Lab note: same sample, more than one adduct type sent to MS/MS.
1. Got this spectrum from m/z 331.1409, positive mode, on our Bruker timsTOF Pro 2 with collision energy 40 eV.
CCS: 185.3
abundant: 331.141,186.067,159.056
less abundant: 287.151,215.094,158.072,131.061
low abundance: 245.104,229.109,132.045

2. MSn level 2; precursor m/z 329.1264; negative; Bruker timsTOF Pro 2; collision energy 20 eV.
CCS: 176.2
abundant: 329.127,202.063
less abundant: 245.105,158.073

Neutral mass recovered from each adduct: 330.1336 from 331.1409 as [M+H]+; 330.1337 from 329.1264 as [M-H]-.
Elemental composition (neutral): C16H18N4O4. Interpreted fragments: from the [M+H]+ precursor, 287.151 C15H19N4O2+, 215.094 C11H11N4O+, 186.067 C10H8N3O+, 158.072 C9H8N3+, 132.045 C8H6NO+. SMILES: Cc1cc(-n2cncn2)ccc1C(=O)N1CCOC(CC(=O)O)C1.
